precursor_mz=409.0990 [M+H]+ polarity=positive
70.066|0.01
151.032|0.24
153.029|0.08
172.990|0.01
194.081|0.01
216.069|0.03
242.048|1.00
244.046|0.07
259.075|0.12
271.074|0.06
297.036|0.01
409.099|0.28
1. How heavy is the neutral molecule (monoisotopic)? 408.0911
2. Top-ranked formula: C19H21ClN2O4S
3. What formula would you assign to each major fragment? 271.074 C11H15N2O4S+, 259.075 C10H15N2O4S+, 242.048 C10H12NO4S+, 151.032 C9H8Cl+
4. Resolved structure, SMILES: Cc1oc(C(=O)NC2CC2c2cccc(Cl)c2)cc1S(=O)(=O)N1CCCC1
5. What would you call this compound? N-[2-(3-chlorophenyl)cyclopropyl]-5-methyl-4-(pyrrolidine-1-sulfonyl)furan-2-carboxamide
6. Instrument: Bruker timsTOF Pro 2
7. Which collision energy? 20 eV
8. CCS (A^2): 207.6
